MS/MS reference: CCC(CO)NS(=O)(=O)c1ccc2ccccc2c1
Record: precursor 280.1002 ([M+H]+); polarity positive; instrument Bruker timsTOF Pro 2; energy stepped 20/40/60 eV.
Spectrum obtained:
(72.081, 4),(77.039, 5),(101.039, 2),(126.047, 5),(127.055, 100),(155.060, 4),
(191.016, 26),(193.014, 2),(208.043, 12)
CCS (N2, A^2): 161.3
